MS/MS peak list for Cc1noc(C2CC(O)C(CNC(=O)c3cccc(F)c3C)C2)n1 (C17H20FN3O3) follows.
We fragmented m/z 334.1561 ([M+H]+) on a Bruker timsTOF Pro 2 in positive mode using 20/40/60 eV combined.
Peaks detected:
[
83.0303  7
109.0458  50
137.0407  100
163.0874  6
180.1134  3
316.1462  18
334.1567  7
]
CCS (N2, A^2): 179.4
